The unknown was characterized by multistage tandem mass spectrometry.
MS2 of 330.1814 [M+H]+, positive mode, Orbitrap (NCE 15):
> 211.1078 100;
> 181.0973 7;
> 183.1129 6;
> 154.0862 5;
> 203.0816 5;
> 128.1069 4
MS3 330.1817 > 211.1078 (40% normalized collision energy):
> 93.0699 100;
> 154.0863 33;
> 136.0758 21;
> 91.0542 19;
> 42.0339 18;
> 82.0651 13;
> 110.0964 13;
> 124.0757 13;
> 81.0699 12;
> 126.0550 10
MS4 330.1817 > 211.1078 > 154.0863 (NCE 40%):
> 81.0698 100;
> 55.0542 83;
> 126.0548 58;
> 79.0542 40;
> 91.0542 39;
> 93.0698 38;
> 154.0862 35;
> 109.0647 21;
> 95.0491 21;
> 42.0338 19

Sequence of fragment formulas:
C18H24N3O3+ -(C8H9N)-> C10H15N2O3+ -(C2H3NO)-> C8H12NO2+
formula: C18H23N3O3
smiles: C1Cc2ccccc2N1C(=O)CNC(=O)N1CCC2(CCO2)CC1
